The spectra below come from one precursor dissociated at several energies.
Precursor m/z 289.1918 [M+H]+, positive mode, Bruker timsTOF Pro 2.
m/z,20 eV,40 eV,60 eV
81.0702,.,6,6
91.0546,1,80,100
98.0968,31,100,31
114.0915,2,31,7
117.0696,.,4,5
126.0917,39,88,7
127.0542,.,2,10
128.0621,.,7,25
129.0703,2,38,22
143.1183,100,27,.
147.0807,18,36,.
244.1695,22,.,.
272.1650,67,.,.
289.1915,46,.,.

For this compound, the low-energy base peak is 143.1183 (C7H15N2O+) and the high-energy base peak is 91.0546 (C7H7+).
FORMULA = C17H24N2O2
SMILES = CC1CCC(C(N)=O)CN1C(=O)CCCc1ccccc1
